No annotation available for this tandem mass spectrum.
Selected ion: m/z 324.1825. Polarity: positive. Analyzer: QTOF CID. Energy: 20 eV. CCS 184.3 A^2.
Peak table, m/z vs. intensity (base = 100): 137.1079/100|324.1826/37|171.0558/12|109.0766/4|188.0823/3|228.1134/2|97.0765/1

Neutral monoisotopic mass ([M+H]+): 324.1825 - 1.0073 = 323.1752 Da
Accurate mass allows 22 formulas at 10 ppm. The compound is C18H21N5O (+1.9 ppm, 11 rings plus double bonds).
Can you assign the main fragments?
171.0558 C10H7N2O+, loss of C8H15N3
137.1079 C8H13N2+, loss of C10H9N3O
109.0766 C6H9N2+, loss of C12H13N3O
So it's CCC(NC(=O)c1c[nH]nc1-c1ccccc1)c1cnn(CC)c1, which fits C18H21N5O.
